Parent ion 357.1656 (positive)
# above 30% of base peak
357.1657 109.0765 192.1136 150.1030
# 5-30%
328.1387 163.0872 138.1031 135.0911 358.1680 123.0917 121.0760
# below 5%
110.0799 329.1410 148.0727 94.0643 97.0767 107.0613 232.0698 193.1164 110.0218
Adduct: [M+H]+
Neutral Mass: 356.1572
Candidate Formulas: C17H23ClF2N4 (+1.1 ppm), C15H19F3N6O (+3.0 ppm), C15H25ClN6S (+9.3 ppm); 67 CHNOPSFCl formulas within 10 ppm
Formula: C15H19F3N6O
Precursor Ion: C15H20F3N6O+
Smiles: Cc1c(C2CNCC2C(=O)Nc2cnn(CC(F)(F)F)c2)cnn1C
Instrument: Bruker timsTOF Pro 2
Collision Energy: stepped 20/40/60 eV
Ccs: 179.7
